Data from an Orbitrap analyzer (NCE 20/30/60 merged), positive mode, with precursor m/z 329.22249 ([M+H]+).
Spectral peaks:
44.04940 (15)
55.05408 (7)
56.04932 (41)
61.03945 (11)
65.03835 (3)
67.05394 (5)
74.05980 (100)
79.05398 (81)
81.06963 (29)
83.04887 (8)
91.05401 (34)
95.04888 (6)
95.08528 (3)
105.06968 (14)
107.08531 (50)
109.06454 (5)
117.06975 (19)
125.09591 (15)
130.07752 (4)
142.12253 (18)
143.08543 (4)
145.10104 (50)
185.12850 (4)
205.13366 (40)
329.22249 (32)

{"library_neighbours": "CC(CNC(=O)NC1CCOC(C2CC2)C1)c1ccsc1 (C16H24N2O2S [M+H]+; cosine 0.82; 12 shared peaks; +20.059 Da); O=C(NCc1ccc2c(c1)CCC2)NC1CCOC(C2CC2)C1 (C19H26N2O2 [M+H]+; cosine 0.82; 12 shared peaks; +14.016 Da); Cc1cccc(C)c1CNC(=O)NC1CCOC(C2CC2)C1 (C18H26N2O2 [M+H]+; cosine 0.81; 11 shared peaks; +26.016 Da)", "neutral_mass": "328.2151", "candidate_formulas": "C11H30FN6O2P (+0.1 ppm), C20H28N2O2 (+0.4 ppm), C12H30ClFN6O (-0.5 ppm), C17H29FN2O3 (-3.1 ppm), C18H33O3P (-4.6 ppm); 11 CHNOPSFCl formulas within 5 ppm", "formula": "C20H28N2O2", "fragments": "205.13366 C12H17N2O+; 145.10104 C11H13+; 107.08531 C8H11+; 91.05401 C7H7+; 81.06963 C6H9+; 79.05398 C6H7+; 74.05980 C3H8NO+; 56.04932 C3H6N+", "groups": "urea, benzene ring", "smiles": "CC1(C)CC(NC(=O)NC2CCOC(C3CC3)C2)c2ccccc21"}
